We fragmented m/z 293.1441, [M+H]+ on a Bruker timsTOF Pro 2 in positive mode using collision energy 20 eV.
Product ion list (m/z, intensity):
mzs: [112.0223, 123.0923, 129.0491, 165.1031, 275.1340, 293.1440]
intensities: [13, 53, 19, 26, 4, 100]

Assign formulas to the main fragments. 165.1031 C9H13N2O+; 129.0491 C5H9N2S+; 123.0923 C7H11N2+. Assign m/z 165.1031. C9H13N2O+. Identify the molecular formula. C14H20N4OS. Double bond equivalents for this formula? 7. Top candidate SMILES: N(Cc1nc(C)cs1)C(=O)CCc1c(C)nn(C)c1C.
